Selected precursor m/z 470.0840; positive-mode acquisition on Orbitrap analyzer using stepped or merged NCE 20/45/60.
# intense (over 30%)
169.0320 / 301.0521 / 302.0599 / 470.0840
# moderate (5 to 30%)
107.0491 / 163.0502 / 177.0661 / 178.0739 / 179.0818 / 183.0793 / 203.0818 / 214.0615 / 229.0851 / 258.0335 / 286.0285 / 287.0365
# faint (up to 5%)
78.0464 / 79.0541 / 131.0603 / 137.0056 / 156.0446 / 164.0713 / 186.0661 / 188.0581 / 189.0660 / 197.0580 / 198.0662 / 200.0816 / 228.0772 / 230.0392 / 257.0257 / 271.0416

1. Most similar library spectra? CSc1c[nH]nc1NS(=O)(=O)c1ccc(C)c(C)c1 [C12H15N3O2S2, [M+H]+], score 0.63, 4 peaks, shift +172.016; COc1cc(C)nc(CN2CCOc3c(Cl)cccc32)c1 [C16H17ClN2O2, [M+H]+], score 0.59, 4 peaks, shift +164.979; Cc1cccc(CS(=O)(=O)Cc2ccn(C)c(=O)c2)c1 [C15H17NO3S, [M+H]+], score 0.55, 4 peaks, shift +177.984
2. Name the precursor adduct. [M+H]+
3. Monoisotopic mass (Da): 469.0766
4. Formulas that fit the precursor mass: C22H19N3O5S2 (+0.2 ppm), C14H12F5N7O6 (-0.4 ppm), C13H19ClF2N9O2PS (-2.0 ppm), C26H11N7OS (+4.6 ppm); 190 CHNOPSFCl formulas within 5 ppm
5. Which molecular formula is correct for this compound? C22H19N3O5S2
6. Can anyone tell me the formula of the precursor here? C22H20N3O5S2+
7. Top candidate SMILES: COc1cc2ncn(-c3cc(OCc4ccccc4S(C)(=O)=O)c(C#N)s3)c2cc1OC
